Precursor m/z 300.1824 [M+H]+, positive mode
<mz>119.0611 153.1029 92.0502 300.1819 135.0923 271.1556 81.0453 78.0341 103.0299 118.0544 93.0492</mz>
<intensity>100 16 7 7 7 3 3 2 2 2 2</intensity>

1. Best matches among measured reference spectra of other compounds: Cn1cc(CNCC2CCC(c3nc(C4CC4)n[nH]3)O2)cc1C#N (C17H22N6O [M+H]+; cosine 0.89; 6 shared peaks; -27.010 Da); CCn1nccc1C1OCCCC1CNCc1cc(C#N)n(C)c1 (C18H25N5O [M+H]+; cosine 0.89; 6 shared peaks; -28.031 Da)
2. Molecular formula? C16H21N5O
3. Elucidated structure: Cn1cc(CNCC2CCCOC2c2ccn[nH]2)cc1C#N
4. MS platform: Bruker timsTOF Pro 2
5. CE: 20/40/60 eV combined
6. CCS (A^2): 176.4
